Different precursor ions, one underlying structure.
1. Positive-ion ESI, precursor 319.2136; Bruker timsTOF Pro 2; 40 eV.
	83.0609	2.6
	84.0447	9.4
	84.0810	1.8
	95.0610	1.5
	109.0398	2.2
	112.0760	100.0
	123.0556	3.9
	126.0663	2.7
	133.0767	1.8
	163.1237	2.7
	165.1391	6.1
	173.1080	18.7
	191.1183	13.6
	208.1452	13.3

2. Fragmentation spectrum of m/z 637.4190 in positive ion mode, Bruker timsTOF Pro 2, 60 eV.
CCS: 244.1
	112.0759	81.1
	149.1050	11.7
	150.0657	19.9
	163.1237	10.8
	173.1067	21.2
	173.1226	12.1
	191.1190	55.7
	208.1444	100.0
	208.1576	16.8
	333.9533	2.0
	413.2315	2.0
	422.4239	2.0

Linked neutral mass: 318.2063 from 319.2136 as [M+H]+; 318.2059 from 637.4190 as [2M+H]+
Which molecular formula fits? C17H26N4O2
Exercise: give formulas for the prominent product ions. from the [M+H]+ precursor, 208.1452 C11H18N3O+, 191.1183 C11H15N2O+, 173.1080 C11H13N2+, 112.0760 C6H10NO+, 84.0447 C4H6NO+
Give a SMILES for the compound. CCN1CC(NC(=O)c2cn(C)nc2C2CCCCC2)CC1=O
